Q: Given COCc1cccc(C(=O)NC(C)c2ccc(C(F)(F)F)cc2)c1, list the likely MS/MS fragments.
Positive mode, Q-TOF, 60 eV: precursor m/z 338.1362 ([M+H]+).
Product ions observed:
{"m_z": [77.039, 79.054, 89.039, 91.055, 104.063, 106.066, 127.036, 133.046, 134.061, 151.036, 153.052, 173.058],
 "intensity": [5, 4, 8, 15, 4, 9, 6, 100, 10, 2, 32, 3],
 "label": ["C6H5+", "C6H7+", "C7H5+", "C7H7+", "C8H8+", "", "C7H5F2+", "", "", "C9H5F2+", "", "C9H8F3+"]}
CCS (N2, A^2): 182.8
